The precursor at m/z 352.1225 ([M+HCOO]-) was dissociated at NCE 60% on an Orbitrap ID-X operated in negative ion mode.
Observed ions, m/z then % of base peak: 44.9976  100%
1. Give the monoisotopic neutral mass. 307.1242
2. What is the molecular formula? C16H21NO3S
3. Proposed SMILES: C(CO)C(CCNC(=O)c1cc(C)oc1C)c1cccs1
